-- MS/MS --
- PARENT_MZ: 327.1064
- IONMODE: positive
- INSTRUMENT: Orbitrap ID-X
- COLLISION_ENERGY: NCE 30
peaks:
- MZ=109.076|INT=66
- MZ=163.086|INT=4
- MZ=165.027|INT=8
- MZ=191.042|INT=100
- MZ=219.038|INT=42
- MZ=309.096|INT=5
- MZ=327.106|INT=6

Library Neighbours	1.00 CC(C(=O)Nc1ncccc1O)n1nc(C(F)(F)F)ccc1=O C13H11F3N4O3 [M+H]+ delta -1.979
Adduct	[M+H]+
Formula	C14H13F3N4O2
Rdbe	9
Smiles	Cc1ccc(NC(=O)C(C)n2nc(C(F)(F)F)ccc2=O)nc1
